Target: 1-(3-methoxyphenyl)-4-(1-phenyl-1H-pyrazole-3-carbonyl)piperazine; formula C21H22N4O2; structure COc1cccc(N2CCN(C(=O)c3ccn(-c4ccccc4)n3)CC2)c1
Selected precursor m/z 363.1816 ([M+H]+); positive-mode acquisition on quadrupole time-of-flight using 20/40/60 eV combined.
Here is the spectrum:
abundant (>30%): [171.056	363.182]
less abundant (5-30%): [116.050	142.053	214.098	320.140]
low abundance (<5%): [89.039	170.072	240.114]
Ion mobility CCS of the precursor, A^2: 194.8
